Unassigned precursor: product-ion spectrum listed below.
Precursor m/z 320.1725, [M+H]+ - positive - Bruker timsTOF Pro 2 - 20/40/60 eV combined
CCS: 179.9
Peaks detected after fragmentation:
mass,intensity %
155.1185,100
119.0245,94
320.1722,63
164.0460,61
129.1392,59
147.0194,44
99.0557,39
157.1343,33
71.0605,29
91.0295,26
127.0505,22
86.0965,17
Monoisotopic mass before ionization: 319.1644. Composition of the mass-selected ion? C15H22N5O3+. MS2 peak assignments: 164.0460 C7H6N3O2+, 155.1185 C8H15N2O+, 147.0194 C7H3N2O2+, 129.1392 C7H17N2+, 119.0245 C6H3N2O+. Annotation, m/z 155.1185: C8H15N2O+. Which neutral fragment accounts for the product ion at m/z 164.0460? C8H16N2O. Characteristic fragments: 86.0965 = leucine/isoleucine immonium. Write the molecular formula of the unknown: C15H21N5O3. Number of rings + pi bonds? 8. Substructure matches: amide; lactam; urea; pyridine; piperazine. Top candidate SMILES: CC(C)CC1C(=O)NCCN1C(=O)Nc1cccc(C(N)=O)n1. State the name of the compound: N-(6-carbamoylpyridin-2-yl)-2-(2-methylpropyl)-3-oxopiperazine-1-carboxamide.
